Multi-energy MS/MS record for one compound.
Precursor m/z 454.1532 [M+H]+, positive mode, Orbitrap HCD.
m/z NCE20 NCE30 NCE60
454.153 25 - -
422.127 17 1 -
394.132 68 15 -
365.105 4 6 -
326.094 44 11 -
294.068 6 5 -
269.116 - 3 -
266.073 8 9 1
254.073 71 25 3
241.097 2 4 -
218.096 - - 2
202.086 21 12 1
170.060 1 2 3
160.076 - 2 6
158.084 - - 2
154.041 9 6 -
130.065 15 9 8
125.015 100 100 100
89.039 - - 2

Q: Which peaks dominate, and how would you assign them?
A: 422.127 C23H21ClN3O3+, 394.132 C22H21ClN3O2+, 202.086 C12H12NO2+, 130.065 C9H8N+, 125.015 C7H6Cl+
Q: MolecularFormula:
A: C24H24ClN3O4
Q: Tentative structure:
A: COC(=O)C(Cc1c[nH]c2ccccc12)NC(=O)C1CC(=O)N(Cc2ccc(Cl)cc2)C1
